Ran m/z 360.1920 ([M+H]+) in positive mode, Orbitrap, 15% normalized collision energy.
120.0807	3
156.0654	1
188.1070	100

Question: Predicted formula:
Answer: C19H25N3O4
Question: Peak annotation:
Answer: 188.1070 C12H14NO+, 120.0807 C8H10N+
Question: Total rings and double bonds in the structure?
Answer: 9
Question: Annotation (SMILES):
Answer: c1(C(C)NC(=O)C2CC(O)CN2C(C)=O)ccc(NC(=O)C2CC2)cc1
Question: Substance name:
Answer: (2R,4R)-1-acetyl-N-[1-(4-cyclopropaneamidophenyl)ethyl]-4-hydroxypyrrolidine-2-carboxamide
